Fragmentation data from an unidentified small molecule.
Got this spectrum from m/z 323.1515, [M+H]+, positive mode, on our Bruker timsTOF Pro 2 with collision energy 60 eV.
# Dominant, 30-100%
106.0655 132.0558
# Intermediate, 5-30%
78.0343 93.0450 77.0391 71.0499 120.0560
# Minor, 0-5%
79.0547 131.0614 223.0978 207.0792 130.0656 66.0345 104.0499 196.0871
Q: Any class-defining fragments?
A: 77.0391 = phenyl
Q: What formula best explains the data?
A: C18H18N4O2
Q: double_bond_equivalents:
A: 12
Q: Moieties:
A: amide; benzene ring; pyridine
Q: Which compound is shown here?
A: N-[4-({[1,2,4]triazolo[4,3-a]pyridin-3-yl}methyl)phenyl]oxolane-2-carboxamide
Q: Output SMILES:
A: O=C(Nc1ccc(Cc2nnc3ccccn23)cc1)C1CCCO1
